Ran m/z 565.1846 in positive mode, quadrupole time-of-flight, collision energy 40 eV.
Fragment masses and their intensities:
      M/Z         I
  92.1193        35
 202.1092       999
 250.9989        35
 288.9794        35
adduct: [2M+H]+
formula: C10H14N6O2S
groups: primary amine; sulfonamide; benzene ring
smiles: CC(N)c1ccc(S(=O)(=O)Nc2nnn(C)n2)cc1
